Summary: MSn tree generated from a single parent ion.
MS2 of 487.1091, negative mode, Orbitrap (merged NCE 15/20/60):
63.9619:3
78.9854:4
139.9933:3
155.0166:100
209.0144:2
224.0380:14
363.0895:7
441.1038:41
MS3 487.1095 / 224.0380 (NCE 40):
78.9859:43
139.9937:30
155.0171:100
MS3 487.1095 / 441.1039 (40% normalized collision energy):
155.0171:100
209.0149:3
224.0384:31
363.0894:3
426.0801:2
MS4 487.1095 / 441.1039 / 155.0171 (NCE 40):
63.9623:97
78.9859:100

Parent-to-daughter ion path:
C22H20FN4O6S-, minus C12H10FN3O3 gives C10H10NO3S-
C22H20FN4O6S-, minus CH2O2 gives C21H18FN4O4S-, minus C14H11FN4O2 gives C7H7O2S-
In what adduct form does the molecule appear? [M+HCOO]-. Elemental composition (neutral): C21H19FN4O4S. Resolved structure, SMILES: CC1(c2ccc(S(C)(=O)=O)cc2)NC(=O)N(Cc2ccn(-c3ccccc3F)n2)C1=O.
